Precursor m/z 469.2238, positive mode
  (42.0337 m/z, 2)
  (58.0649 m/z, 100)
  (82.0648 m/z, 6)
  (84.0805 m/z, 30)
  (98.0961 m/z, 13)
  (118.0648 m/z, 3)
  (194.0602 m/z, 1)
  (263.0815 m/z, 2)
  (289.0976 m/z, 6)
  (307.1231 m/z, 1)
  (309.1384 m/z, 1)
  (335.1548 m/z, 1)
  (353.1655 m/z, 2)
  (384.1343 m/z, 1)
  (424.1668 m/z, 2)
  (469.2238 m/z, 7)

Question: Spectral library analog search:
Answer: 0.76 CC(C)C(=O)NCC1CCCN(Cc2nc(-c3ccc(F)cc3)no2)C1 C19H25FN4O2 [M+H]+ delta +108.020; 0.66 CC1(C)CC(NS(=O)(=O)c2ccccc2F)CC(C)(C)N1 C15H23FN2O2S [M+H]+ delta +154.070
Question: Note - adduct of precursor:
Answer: [M+H]+
Question: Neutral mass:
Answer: 468.2161
Question: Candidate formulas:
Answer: C28H28N4O3 (+0.8 ppm), C20H38ClFN4OS2 (+1.2 ppm), C24H37Cl2F3O (-1.8 ppm), C16H31F2N8O4P (-1.9 ppm), C19H33N8O2PS (-4.2 ppm); 101 CHNOPSFCl formulas within 5 ppm
Question: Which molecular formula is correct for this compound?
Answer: C28H28N4O3
Question: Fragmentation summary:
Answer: 58.0649 C3H8N+
Question: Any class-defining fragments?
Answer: 58.0649 = dimethyliminium
Question: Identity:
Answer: Ruboxistaurin
Question: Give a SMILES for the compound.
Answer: CN(C)CC1CCn2cc(c3ccccc32)C2=C(C(=O)NC2=O)c2cn(c3ccccc23)CCO1
Question: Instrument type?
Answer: Orbitrap ID-X
Question: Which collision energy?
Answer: NCE 45
